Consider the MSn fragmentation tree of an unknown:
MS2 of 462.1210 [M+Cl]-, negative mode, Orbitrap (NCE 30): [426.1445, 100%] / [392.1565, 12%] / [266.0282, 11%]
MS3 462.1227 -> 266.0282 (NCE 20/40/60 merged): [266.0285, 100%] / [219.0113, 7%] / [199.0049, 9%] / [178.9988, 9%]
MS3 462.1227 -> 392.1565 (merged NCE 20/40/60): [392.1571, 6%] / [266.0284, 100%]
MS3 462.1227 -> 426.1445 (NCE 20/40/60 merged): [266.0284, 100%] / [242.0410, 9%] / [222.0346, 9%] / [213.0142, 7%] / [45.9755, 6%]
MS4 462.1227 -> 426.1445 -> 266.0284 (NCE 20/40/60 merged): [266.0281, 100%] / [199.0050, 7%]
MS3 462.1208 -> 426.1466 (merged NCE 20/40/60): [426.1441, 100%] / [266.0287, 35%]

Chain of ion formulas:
C18H23ClF6N3S- -(ClH)-> C18H22F6N3S-
C18H23ClF6N3S- -(ClH)-> C18H22F6N3S-
Q: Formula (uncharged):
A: C18H23F6N3S
Q: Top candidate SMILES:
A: CN(C)C1CCCCC1NC(=S)NCc1cc(C(F)(F)F)cc(C(F)(F)F)c1
